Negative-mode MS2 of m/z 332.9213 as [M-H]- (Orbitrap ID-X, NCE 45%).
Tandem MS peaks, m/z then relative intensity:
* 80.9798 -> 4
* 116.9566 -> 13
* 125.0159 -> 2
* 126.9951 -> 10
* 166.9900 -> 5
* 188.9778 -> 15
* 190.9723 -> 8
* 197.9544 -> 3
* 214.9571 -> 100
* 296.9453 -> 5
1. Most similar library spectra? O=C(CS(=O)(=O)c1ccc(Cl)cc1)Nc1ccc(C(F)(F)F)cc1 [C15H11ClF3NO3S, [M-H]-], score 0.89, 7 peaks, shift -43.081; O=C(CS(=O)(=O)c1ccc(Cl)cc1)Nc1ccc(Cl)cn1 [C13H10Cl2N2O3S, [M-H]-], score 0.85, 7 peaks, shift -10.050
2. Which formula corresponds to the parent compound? C12H8Cl2O3S2
3. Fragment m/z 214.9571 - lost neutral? C4H3ClS
4. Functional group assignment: sulfone; ketone; benzene ring; thiophene; aryl chloride
5. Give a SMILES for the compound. O=C(CS(=O)(=O)c1ccc(Cl)cc1)c1ccc(Cl)s1
6. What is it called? 2-[(4-chlorophenyl)sulfonyl]-1-(5-chloro-2-thienyl)ethanone
